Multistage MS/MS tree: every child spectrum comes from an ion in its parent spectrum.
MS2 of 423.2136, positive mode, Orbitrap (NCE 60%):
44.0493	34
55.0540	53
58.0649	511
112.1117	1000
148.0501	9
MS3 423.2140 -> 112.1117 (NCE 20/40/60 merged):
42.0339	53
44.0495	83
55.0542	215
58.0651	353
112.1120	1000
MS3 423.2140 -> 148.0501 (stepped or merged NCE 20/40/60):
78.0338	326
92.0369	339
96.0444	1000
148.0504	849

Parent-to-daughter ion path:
C22H27N6O3+ -(C15H13N5O3)-> C7H14N+
C22H27N6O3+ -(C15H21N3O2)-> C7H6N3O+
Question: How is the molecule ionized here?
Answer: [M+H]+
Question: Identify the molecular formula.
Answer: C22H26N6O3
Question: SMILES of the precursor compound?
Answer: O=C(CN1CCCCCC1)Nc1ccc(NC(=O)Cn2nc3ccccn3c2=O)cc1
